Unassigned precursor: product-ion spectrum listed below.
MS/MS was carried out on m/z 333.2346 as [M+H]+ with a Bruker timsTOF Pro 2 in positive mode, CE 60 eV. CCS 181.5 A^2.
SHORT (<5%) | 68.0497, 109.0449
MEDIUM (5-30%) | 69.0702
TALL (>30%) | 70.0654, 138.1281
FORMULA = C20H29FN2O
GROUPS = amide; tertiary amine; benzene ring; pyrrolidine; aryl fluoride
SMILES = CC(C)(CNC(=O)C1CCCN1C1CCCC1)c1cccc(F)c1
